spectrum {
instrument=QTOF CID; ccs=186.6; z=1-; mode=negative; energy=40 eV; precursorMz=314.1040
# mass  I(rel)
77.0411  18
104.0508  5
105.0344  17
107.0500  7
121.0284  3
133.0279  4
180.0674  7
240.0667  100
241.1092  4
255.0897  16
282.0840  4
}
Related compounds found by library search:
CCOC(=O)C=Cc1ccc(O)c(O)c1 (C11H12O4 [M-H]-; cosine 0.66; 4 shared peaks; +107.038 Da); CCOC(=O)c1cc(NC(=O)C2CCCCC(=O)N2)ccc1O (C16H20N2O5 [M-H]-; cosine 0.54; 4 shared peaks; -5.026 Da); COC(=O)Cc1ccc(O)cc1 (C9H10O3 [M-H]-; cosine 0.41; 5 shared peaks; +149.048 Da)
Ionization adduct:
[M-H]-
How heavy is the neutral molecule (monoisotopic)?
315.1107
Composition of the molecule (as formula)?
C17H17NO5
Tentative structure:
COc1cccc(C(=O)NCc2ccc(C(=O)O)cc2)c1OC
